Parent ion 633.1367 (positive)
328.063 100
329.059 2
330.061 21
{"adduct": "[2M+Na]+", "formula": "C15H13ClFN3O", "instrument": "Bruker timsTOF Pro 2", "collision_energy": "20/40/60 eV combined", "ccs": "252.8"}
